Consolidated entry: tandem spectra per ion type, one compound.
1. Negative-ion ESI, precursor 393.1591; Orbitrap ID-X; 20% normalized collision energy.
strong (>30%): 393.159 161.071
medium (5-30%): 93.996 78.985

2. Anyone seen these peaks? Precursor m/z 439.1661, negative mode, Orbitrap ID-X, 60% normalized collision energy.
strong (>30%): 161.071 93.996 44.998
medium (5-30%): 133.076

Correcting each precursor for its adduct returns 394.1664 from 393.1591 as [M-H]-; 394.1679 from 439.1661 as [M+HCOO]-.
1. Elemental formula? C18H26N4O4S
2. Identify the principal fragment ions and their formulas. from the [M+HCOO]- precursor, 93.996 CH4NO2S-
3. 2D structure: Cc1nn(CCNC(=O)C2CCN(S(C)(=O)=O)CC2)c(C)c1-c1ccco1
